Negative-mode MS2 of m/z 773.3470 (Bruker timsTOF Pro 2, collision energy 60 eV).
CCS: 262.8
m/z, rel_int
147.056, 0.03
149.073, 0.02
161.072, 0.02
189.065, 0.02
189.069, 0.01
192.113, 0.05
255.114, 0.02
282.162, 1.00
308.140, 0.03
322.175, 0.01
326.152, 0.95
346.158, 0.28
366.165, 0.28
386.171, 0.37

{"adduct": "[2M-H]-", "neutral_mass": "387.1770", "formula": "C18H24F3N3O3", "smiles": "Cc1nn(CC(F)(F)F)c(C)c1C(C)C(=O)NC1CC2CC(C(=O)O)CC21"}
